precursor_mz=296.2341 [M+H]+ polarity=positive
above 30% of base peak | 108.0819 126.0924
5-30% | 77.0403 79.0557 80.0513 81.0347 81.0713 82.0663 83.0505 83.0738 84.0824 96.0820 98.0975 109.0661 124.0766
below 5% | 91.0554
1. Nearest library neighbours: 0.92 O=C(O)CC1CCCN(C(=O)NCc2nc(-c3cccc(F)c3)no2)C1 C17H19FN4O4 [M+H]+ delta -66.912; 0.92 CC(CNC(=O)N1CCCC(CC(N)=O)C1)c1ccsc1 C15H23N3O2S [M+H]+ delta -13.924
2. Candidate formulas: C9H29N9S (+0.5 ppm), C13H30FN3O3 (-1.0 ppm), C16H29N3O2 (+2.9 ppm), C11H30ClN7 (+5.8 ppm), C11H27F2N7 (-9.4 ppm); 6 CHNOPSFCl formulas within 10 ppm
3. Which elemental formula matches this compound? C16H29N3O2
4. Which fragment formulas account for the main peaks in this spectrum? 126.0924 C7H12NO+; 108.0819 C7H10N+; 81.0713 C6H9+
5. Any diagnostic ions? 84.0824 = tetrahydropyridinium (piperidine type)
6. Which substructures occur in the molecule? amide; urea; piperidine
7. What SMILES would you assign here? C1CC(CC(=O)NCC2CC2)CN(C(=O)NCC(C)C)C1
8. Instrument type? Bruker timsTOF Pro 2
9. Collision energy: 60 eV
10. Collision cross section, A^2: 178.6
